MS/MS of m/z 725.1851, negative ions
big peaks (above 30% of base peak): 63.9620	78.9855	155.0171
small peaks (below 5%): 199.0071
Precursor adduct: [M+HCOO]-. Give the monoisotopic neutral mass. 680.1862. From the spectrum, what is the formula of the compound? C34H36N2O9S2. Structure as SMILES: COC(=O)CN(c1ccc(CN(c2ccc(OCc3ccc(C)cc3)c(C(=O)OC)c2)S(=O)(=O)Cc2ccccc2)cc1)S(C)(=O)=O. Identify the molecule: PTP1B-IN-2. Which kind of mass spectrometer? Orbitrap ID-X. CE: 20% (normalized).
